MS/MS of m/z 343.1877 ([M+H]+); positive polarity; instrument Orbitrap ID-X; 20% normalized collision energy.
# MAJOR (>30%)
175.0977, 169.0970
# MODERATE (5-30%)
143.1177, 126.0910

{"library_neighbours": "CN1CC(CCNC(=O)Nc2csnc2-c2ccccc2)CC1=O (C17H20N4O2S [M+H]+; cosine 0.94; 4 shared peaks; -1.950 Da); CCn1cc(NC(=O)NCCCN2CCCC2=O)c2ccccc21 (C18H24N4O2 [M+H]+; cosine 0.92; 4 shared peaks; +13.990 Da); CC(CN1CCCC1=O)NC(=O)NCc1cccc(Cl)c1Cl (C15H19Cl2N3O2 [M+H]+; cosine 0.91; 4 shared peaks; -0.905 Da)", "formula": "C17H22N6O2", "fragments": "175.0977 C9H11N4+, 169.0970 C8H13N2O2+, 143.1177 C7H15N2O+, 126.0910 C7H12NO+", "smiles": "C1CCC(=O)N1CC(C)NC(=O)Nc1cccc(-c2n[nH]c(C)n2)c1"}
